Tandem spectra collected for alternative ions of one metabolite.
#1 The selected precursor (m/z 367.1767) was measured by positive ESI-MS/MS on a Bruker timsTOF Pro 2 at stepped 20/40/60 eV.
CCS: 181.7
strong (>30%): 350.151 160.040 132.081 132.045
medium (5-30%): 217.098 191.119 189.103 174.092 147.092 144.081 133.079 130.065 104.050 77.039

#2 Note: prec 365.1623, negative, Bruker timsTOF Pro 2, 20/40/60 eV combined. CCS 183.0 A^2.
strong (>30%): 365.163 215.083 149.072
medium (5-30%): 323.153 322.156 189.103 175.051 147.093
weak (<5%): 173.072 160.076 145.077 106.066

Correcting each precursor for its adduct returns 366.1694 from 367.1767 as [M+H]+, 366.1696 from 365.1623 as [M-H]-.
1. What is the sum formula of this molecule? C20H22N4O3
2. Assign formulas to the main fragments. from the [M-H]- precursor, 323.153 C18H19N4O2-, 215.083 C12H11N2O2-, 189.103 C11H13N2O-, 175.051 C9H7N2O2-, 149.072 C8H9N2O-
3. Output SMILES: CC(=O)Nc1cccc2c1CCN(C(=O)Nc1ccc(C)c(C(N)=O)c1)C2
